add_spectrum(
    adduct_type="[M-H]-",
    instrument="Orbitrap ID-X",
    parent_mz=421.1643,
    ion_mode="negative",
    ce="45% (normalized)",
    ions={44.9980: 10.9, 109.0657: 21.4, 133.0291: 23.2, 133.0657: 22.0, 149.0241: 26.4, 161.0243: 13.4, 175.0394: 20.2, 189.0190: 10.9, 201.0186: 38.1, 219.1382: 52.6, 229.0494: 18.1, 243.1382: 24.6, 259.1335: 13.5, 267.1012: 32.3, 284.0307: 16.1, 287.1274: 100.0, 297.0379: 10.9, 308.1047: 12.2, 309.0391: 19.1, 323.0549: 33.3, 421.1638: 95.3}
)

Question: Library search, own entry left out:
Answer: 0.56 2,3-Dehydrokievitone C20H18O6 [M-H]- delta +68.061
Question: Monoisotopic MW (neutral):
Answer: 422.1729
Question: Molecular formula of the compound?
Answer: C25H26O6
Question: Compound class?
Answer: Phenylpropanoids and polyketides > Isoflavonoids > Isoflavans
Question: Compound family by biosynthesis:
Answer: Shikimates and Phenylpropanoids; Isoflavonoids; Isoflavones
Question: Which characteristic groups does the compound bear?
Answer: phenol; benzene ring; prenyl
Question: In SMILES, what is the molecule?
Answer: CC(C)=CCc1c(O)c(CC=C(C)C)c2occ(-c3ccc(O)cc3O)c(=O)c2c1O
Question: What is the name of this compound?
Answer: 8-prenylluteone
